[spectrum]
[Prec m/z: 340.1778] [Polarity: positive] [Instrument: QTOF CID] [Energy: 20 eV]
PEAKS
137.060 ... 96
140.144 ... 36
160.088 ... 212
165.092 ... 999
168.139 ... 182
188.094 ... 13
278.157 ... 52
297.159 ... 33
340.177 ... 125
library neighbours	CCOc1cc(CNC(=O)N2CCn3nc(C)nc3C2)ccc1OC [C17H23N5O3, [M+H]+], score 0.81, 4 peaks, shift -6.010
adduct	[M+H]+
candidate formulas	C16H26N3O3P (-1.9 ppm), C18H21N5O2 (+2.9 ppm), C10H25N7O4S (+4.9 ppm); 32 CHNOPSFCl formulas within 10 ppm
formula	C18H21N5O2
smiles	c1ccc(-n2nnnc2C)cc1NCc1ccc(OC)c(OCC)c1
